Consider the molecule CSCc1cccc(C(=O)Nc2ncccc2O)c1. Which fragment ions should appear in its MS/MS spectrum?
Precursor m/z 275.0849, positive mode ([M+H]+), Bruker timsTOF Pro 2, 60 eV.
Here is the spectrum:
strong (>30%): 89.039 [C7H5+] 90.046 [C7H6+] 122.019 [C7H6S+]
medium (5-30%): 77.039 [C6H5+] 78.046 [C6H6+] 97.011 103.055 [C8H7+] 104.062 118.042 [C8H6O+] 121.011 [C7H5S+]
weak (<5%): 63.023 [C5H3+] 93.070 [C7H9+] 94.029 [C5H4NO+] 135.027 [C8H7S+] 137.043 [C8H9S+] 165.037 [C9H9OS+]
CCS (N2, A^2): 165.8
